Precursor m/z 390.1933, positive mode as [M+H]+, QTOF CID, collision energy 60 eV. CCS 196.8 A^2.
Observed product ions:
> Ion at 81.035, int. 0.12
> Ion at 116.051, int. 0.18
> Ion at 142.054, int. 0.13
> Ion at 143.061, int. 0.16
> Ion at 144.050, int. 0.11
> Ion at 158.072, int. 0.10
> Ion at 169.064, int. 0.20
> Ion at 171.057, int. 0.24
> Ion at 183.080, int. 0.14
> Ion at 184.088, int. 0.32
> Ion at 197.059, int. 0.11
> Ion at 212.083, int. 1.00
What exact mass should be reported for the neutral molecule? 389.1852. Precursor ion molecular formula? C22H24N5O2+. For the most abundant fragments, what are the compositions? 212.083 C12H10N3O+, 184.088 C11H10N3+, 143.061 C9H7N2+, 142.054 C9H6N2+, 116.051 C8H6N+. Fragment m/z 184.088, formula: C11H10N3+. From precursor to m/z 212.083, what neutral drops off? C10H14N2O. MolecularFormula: C22H23N5O2. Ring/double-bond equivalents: 14. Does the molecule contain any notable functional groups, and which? amide, pyridine, furan, pyrazole. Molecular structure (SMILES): C(c1ccccn1)N(C(=O)c1cc(-c2ccco2)nc2c1c(C)nn2C)C(C)C.
